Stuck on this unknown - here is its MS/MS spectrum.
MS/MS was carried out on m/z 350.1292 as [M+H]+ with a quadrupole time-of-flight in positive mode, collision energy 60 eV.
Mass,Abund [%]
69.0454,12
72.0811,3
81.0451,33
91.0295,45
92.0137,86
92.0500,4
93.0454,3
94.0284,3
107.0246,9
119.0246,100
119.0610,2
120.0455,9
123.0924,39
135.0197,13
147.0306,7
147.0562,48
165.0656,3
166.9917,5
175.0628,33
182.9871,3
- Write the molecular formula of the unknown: C15H19N5O3S
- Which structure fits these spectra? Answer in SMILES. C(NS(=O)(=O)c1cnc2onc(CC)c2c1)C(C)Cn1cccn1
